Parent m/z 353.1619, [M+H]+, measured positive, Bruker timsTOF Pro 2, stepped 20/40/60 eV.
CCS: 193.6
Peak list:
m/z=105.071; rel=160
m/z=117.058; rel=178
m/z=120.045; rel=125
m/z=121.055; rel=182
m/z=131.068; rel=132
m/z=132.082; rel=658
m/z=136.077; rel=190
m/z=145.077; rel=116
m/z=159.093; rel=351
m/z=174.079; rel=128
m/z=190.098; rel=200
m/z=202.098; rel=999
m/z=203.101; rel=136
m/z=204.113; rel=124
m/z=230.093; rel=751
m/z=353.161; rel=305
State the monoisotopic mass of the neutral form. 352.1535. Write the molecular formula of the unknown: C19H20N4O3. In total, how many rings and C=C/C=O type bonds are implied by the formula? 12. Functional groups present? amide; methoxy; benzene ring. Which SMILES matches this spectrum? n1cn(-c2cc(C)ccc2C)n(CC(=O)Nc2ccccc2OC)c1=O.
